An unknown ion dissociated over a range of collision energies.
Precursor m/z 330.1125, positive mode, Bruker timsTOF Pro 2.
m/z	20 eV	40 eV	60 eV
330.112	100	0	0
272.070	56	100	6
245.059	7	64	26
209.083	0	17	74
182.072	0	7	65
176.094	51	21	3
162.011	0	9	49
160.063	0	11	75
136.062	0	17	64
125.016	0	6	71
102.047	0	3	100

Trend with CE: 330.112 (C16H17ClN5O+) dominant early, 102.047 (C8H6+) dominant late.
- Which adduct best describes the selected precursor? [M+H]+
- MolecularFormula: C16H16ClN5O
- What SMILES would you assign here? CC1COC(c2cccc(Cl)c2)CN1c1nccn2cnnc12
